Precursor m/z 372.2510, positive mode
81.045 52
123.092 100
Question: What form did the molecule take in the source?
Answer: [M+H]+
Question: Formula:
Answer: C19H29N7O
Question: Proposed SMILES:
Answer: CNC(=O)c1nc(C)c(C)c(N2CCC(NCc3cn(C(C)C)cn3)C2)n1
Question: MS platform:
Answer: Bruker timsTOF Pro 2
Question: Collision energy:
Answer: 40 eV
Question: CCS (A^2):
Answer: 194.7
